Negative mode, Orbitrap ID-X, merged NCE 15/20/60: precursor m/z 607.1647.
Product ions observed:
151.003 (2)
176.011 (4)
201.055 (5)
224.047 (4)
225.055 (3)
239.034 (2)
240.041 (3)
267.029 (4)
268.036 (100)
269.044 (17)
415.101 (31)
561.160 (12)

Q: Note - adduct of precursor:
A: [M+HCOO]-
Q: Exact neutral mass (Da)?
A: 562.1686
Q: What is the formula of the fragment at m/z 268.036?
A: C15H8O5-
Q: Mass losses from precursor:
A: CH2O2 (formic acid from the adduct) to 561.160
Q: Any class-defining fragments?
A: 151.003 = flavonoid A-ring RDA ion (1,3A-)
Q: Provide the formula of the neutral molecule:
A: C27H30O13
Q: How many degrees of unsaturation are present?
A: 13
Q: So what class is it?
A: Phenylpropanoids and polyketides > Isoflavonoids > Isoflavonoid O-glycosides
Q: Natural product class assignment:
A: Shikimates and Phenylpropanoids; Isoflavonoids; Isoflavones
Q: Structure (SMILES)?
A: CC1OC(Oc2ccc(-c3coc4cc(OC5OC(C)C(O)C(O)C5O)cc(O)c4c3=O)cc2)C(O)C(O)C1O
Q: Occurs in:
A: Kitasatospora kifunensis
